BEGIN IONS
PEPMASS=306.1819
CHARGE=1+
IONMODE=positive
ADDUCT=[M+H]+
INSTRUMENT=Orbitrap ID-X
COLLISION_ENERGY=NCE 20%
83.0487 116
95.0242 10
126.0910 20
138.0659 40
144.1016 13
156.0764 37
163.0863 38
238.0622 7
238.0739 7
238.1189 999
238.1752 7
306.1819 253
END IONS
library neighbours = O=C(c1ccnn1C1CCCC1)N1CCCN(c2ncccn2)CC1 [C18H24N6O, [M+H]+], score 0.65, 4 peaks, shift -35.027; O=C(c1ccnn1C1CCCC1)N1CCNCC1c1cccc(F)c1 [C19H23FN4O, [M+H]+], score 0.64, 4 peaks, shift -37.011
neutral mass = 305.1739
formula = C16H23N3O3
smiles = C1OCCN(C(=O)c2ccnn2C2CCCC2)C12CCOC2
